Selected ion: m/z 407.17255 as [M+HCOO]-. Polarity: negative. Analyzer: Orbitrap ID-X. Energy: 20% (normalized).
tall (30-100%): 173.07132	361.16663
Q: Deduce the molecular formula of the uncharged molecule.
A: C21H22N4O2
Q: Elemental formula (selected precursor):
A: C22H23N4O4-
Q: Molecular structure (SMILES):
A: Cn1c(=O)ccc2ccc(NC(=O)NCCN3CCc4ccccc43)cc21
